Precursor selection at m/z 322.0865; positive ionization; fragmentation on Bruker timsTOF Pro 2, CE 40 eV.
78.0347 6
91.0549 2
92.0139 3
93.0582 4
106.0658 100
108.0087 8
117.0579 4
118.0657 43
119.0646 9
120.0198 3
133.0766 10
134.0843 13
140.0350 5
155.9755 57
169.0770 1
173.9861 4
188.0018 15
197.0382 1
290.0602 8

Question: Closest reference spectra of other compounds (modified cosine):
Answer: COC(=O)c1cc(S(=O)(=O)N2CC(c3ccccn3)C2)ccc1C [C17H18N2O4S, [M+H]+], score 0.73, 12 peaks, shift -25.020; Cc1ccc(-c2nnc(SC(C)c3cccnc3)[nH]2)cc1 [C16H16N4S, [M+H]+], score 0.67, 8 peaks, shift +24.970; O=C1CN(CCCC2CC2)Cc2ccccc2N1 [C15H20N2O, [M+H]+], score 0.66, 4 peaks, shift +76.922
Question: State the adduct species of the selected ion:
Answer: [M+H]+
Question: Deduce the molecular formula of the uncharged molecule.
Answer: C14H15N3O4S
Question: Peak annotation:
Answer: 188.0018 C6H6NO4S+, 155.9755 C5H2NO3S+, 134.0843 C8H10N2+, 118.0657 C8H8N+, 106.0658 C7H8N+
Question: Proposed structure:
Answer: COC(=O)c1cc(S(=O)(=O)N2CC(c3ccccn3)C2)c[nH]1
Question: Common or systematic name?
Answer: methyl 4-{[3-(pyridin-2-yl)azetidin-1-yl]sulfonyl}-1H-pyrrole-2-carboxylate
